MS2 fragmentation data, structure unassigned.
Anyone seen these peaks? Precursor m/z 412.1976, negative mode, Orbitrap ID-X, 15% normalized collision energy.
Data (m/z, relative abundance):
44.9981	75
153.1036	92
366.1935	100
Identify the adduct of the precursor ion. [M+HCOO]-. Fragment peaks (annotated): 366.1935 C20H24N5O2-, 153.1036 C8H13N2O-. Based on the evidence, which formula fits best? C20H25N5O2. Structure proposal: O=C(NC1CC1)C1CCCN1C(=O)NCc1cnn(Cc2ccccc2)c1.
